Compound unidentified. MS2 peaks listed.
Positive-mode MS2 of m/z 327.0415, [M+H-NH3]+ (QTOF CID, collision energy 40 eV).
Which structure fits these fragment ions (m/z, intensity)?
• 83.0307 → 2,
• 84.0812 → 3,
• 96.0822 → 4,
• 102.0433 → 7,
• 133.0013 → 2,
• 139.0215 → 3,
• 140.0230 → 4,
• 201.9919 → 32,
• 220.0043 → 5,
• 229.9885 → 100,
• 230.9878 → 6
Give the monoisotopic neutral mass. 343.0602
Which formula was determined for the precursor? C14H10F3N2O2S+
What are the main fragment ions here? 229.9885 C9H3F3NOS+, 201.9919 C8H3F3NS+, 102.0433 C3H6N2O2+
Which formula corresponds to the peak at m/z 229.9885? C9H3F3NOS+
Loss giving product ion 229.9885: C5H7NO
Q: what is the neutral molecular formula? C14H12F3N3O2S
From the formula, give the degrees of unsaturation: 9
Which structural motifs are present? amide, benzene ring, pyrrolidine, thiazole, trifluoromethyl
Structure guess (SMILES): FC(F)(F)c1nc2c(C(=O)N3CCCC3C(N)=O)cccc2s1
Common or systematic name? (2R)-1-[2-(trifluoromethyl)-1,3-benzothiazole-4-carbonyl]pyrrolidine-2-carboxamide
